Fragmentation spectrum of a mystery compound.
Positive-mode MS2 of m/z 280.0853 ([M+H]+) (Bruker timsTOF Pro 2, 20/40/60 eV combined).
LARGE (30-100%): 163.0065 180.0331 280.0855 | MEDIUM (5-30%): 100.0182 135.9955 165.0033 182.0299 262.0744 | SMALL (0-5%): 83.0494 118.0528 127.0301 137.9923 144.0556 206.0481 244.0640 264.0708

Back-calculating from [M+H]+, 280.0853 - 1.0073 yields a neutral mass of 279.0780 Da.
31 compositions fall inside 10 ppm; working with C13H14ClN3O2 (+2.0 ppm; RDBE 8).
Sub-formulas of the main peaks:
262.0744 C13H13ClN3O+, loss of water (H2O)
180.0331 C8H7ClN3+, loss of C5H8O2
163.0065 C8H4ClN2+, loss of C5H11NO2
These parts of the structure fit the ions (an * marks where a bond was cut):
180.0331 *Nc1ccc2cc(Cl)cnc2n1
163.0065 *c1ccc2cc(Cl)cnc2n1
Everything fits OC1CC(Nc2ccc3cc(Cl)cnc3n2)CC1O, a C13H14ClN3O2 molecule.
Because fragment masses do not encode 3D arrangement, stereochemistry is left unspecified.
